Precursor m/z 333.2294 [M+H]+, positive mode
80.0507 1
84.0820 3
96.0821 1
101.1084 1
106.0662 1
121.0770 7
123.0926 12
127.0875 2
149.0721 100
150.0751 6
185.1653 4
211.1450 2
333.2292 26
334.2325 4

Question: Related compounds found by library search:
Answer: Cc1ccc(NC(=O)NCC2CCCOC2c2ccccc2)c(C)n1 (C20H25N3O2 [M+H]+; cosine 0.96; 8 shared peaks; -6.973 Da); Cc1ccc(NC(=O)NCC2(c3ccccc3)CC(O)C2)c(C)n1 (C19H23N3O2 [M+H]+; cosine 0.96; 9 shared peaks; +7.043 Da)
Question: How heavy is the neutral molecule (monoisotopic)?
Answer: 332.2212
Question: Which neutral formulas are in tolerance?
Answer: C18H28N4O2 (+2.7 ppm), C17H33ClN2O2 (-2.8 ppm), C11H25FN10O (+7.3 ppm), C13H26F2N8 (-8.2 ppm); 14 CHNOPSFCl formulas within 10 ppm
Question: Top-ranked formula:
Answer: C18H28N4O2
Question: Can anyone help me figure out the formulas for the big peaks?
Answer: 185.1653 C10H21N2O+; 149.0721 C8H9N2O+; 123.0926 C7H11N2+; 121.0770 C7H9N2+; 84.0820 C5H10N+
Question: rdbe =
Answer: 7
Question: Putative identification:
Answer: 1-(2,6-dimethylpyridin-3-yl)-3-[1-(3-methylbutanoyl)piperidin-4-yl]urea
Question: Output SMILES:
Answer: Cc1ccc(NC(=O)NC2CCN(C(=O)CC(C)C)CC2)c(C)n1
Question: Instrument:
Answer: Bruker timsTOF Pro 2
Question: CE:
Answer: stepped 20/40/60 eV
Question: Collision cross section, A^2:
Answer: 185.2
